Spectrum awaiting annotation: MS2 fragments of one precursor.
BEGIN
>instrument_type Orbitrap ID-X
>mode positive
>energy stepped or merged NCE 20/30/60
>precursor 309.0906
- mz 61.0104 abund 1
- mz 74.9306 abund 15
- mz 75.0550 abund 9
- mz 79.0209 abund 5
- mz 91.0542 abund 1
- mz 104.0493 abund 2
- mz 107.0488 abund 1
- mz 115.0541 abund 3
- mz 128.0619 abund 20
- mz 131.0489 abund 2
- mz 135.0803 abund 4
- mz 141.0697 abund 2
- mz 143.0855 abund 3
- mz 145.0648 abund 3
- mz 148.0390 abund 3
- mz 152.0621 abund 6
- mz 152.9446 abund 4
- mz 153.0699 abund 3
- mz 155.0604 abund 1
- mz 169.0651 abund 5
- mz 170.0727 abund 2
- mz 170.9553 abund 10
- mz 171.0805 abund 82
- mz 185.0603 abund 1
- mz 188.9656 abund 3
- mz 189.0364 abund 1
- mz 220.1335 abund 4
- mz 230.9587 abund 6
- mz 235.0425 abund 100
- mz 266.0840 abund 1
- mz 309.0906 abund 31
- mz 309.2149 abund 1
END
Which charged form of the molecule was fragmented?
[M+H]+
What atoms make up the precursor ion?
C14H17N2O4S+
Which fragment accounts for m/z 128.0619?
C10H8+
Top-ranked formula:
C14H16N2O4S
What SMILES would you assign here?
C1CCC23Oc4ccccc4C(NC(=O)N2C)C3S1(=O)=O
